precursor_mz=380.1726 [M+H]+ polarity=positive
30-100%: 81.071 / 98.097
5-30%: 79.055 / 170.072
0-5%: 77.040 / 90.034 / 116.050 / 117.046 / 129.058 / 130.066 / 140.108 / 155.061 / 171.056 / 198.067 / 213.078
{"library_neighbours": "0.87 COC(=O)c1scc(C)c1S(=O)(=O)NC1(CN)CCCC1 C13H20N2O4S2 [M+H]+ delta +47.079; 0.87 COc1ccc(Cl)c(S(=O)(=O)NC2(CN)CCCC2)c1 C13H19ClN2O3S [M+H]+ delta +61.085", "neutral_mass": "379.1644", "formula": "C20H21N5O3", "precursor_ion": "C20H22N5O3+", "rdbe": "13", "smiles": "CC(=O)NC(c1nc(-c2ccc(Oc3ncccn3)cc2)no1)C1CCCC1", "instrument": "Bruker timsTOF Pro 2", "collision_energy": "60 eV", "ccs": "198.2"}
